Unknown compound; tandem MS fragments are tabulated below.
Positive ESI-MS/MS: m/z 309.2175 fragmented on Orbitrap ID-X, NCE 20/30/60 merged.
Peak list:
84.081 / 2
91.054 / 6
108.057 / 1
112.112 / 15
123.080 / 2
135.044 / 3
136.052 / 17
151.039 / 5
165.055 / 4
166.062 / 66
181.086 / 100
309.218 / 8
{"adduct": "[M+H]+", "neutral_mass": "308.2100", "precursor_ion": "C17H29N2O3+", "diagnostic_ions": "91.054 = benzyl/tropylium", "formula": "C17H28N2O3", "rdbe": "5", "smiles": "CCN1CCCC1CNCc1ccc(OC)c(OC)c1OC"}
